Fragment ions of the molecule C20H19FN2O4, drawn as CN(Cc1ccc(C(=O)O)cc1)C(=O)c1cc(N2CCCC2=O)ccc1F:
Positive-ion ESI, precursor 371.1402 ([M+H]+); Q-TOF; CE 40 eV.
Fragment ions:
91.054 97
107.049 218
119.049 156
135.044 499
146.061 46
178.066 68
204.046 128
206.062 999
217.078 61
219.093 52
325.135 70
353.129 111
